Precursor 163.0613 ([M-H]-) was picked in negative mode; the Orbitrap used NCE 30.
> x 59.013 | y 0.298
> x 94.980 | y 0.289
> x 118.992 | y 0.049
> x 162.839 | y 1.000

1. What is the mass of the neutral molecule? 164.0685
2. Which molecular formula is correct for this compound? C6H12O5
